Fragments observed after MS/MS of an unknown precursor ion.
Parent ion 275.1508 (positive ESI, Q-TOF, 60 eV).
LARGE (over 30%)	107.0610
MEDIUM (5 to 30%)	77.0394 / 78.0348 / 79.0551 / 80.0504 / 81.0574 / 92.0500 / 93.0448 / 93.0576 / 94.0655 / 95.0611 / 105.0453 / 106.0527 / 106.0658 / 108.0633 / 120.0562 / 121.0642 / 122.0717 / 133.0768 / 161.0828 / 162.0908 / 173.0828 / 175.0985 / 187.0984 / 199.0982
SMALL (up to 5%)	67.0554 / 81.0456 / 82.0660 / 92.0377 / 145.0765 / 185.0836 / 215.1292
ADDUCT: [M+H]+
NEUTRAL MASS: 274.1430
FRAGMENTS: 199.0982 C11H11N4+, 175.0985 C9H11N4+, 173.0828 C9H9N4+, 107.0610 C6H7N2+, 106.0527 C6H6N2+, 105.0453 C6H5N2+, 80.0504 C5H6N+, 77.0394 C6H5+
FORMULA: C14H18N4O2
RDBE: 8
SMILES: COC(=O)C1CCc2nnc(-c3cccn3C)n2CC1
